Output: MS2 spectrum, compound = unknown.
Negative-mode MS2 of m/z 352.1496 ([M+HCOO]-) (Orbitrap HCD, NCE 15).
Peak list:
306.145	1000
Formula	C16H22FN3S
Smiles	Fc1ccc(N2CCN(C(=S)NC3CCCC3)CC2)cc1
